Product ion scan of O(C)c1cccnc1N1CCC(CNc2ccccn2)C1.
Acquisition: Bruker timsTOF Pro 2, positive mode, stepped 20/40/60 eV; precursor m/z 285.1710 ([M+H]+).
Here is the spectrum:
strong (>30%): 285.1715 119.0609
medium (5-30%): 137.0714 107.0607 191.1185 78.0346 133.0764 161.1079 134.0838
weak (<5%): 161.0715 149.1077 118.0644 163.0873 176.0949 147.0558 270.1479
CCS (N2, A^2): 161.8
